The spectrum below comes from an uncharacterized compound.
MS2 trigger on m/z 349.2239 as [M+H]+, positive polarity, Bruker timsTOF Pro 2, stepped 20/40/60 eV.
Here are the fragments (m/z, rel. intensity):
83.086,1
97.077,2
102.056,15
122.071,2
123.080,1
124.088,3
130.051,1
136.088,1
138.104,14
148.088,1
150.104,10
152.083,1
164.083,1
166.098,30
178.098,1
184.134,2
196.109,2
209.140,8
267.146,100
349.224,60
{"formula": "C18H28N4O3", "smiles": "CN(C)c1nccc(C2CN(C(=O)COC3CCCCC3)CCO2)n1"}
